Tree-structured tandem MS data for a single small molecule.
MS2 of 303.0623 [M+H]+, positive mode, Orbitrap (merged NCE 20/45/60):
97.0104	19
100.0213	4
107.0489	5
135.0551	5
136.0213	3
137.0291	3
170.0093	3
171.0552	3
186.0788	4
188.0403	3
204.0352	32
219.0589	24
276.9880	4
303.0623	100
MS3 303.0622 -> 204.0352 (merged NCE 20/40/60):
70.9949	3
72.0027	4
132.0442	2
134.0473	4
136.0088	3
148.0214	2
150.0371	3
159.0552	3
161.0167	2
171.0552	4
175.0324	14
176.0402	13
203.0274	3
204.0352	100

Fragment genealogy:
C15H15N2OS2+ -(C5H7S)-> C10H8N2OS+
formula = C15H14N2OS2
smiles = COc1ccccc1Nc1nc(Cc2ccsc2)cs1
